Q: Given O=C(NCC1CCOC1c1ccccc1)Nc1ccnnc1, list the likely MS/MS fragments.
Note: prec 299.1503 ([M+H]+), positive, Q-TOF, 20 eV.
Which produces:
strong (>30%): 96.0561 122.0353
medium (5-30%): 178.1231 299.1510
